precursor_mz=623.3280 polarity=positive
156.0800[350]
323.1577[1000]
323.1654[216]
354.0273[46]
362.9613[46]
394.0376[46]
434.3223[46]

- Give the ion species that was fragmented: [2M+Na]+
- Give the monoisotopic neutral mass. 300.1699
- Top-ranked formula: C15H20N6O
- Fragment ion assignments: 323.1577 C15H20N6NaO+
- Proposed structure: Cc1ccnc(NCC2CCC(c3nc(C4CC4)n[nH]3)O2)n1
- MS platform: Bruker timsTOF Pro 2
- Which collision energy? 60 eV
- CCS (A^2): 238.5
